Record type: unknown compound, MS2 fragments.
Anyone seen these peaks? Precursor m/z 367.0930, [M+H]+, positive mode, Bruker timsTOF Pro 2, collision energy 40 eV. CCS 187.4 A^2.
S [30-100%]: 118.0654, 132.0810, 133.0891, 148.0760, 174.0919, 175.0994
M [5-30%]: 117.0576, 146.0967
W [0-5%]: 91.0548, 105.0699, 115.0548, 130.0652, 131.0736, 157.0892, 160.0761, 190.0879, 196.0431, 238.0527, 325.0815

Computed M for [M+H]+: 367.0930 - 1.0073 = 366.0857
Mass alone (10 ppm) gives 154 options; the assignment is C17H16F2N2O3S, error +2.1 ppm, RDBE 10.
Candidate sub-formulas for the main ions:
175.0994 C11H13NO+, loss of C6H4F2NO2S
174.0919 C11H12NO+, loss of C6H5F2NO2S
160.0761 C10H10NO+, loss of C7H7F2NO2S
148.0760 C9H10NO+, loss of C8H7F2NO2S
146.0967 C10H12N+, loss of C7H5F2NO3S
133.0891 C9H11N+, loss of C8H6F2NO3S
132.0810 C9H10N+, loss of C8H7F2NO3S
118.0654 C8H8N+, loss of C9H9F2NO3S
117.0576 C8H7N+, loss of C9H10F2NO3S
Substructures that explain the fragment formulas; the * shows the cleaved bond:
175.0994 *c1ccc2c(c1)CC(C)N2C(C)=O
174.0919 *c1ccc2c(c1)CC(C)N2C(C)=O
133.0891 *c1ccc2c(c1)CC(C)N2*
132.0810 *c1ccc2c(c1)CC(C)N2*
Verdict: CC(=O)N1c2ccc(S(=O)(=O)Nc3cc(F)cc(F)c3)cc2CC1C (formula C17H16F2N2O3S).
A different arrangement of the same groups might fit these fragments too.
